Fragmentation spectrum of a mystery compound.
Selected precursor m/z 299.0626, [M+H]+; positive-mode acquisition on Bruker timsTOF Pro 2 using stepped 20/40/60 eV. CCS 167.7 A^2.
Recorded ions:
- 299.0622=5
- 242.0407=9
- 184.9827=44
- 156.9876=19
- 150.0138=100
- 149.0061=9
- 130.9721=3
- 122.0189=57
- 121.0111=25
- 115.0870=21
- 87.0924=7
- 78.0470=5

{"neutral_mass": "298.0543", "precursor_ion": "C13H16ClN2O2S+", "fragments": "242.0407 C11H13ClNOS+, 184.9827 C8H6ClOS+, 156.9876 C7H6ClS+, 149.0061 C8H5OS+, 122.0189 C7H6S+, 121.0111 C7H5S+, 115.0870 C5H11N2O+, 87.0924 C4H11N2+", "formula": "C13H15ClN2O2S", "rdbe": "7", "groups": "amide, lactam, thiophene, aryl chloride", "smiles": "O=C1CN(C(=O)C2CC2c2ccc(Cl)s2)CCCN1"}
